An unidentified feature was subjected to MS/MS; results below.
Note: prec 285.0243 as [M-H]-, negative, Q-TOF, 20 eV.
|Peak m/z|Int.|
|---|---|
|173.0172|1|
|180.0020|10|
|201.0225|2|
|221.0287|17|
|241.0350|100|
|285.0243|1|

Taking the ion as [M-H]-, the neutral mass is 285.0243 + 1.0073 = 286.0316 Da.
51 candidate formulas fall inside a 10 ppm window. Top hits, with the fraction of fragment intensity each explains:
C10H5F3N4O3 +0.7 ppm, 100%
C12H9ClF2N2O2 -1.7 ppm, 100%
C8H10N6O2S2 +3.2 ppm, 100%
C7H6F4N4O4 -3.3 ppm, 100%
C13H4F2N4O2 +4.7 ppm, 100%
Tie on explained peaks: C12H9ClF2N2O2 vs C10H5F3N4O3. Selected C12H9ClF2N2O2 at -1.7 ppm, RDBE 8.
Consistent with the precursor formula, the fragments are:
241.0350 C11H8ClF2N2-, loss of carbon dioxide (CO2)
221.0287 C11H7ClFN2-, loss of CHFO2
Fragment-to-structure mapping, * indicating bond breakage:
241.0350 *c1c(C)nn(-c2ccccc2Cl)c1C(F)F
Pretty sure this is Cc1nn(-c2ccccc2Cl)c(C(F)F)c1C(=O)O - formula checks out as C12H9ClF2N2O2.
